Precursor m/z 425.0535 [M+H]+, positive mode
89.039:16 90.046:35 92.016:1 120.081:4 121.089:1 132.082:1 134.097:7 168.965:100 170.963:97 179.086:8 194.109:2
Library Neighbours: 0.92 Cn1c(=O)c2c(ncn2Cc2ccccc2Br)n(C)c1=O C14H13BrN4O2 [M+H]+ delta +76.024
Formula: C18H21BrN2O3S
Fragments: 168.965 C7H6Br+, 134.097 C9H12N+, 120.081 C8H10N+, 90.046 C7H6+, 89.039 C7H5+
Smiles: Cc1cccc(C)c1NC(=O)CN(C)S(=O)(=O)Cc1cccc(Br)c1
Instrument: Bruker timsTOF Pro 2
Collision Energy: 60 eV
Ccs: 184.7
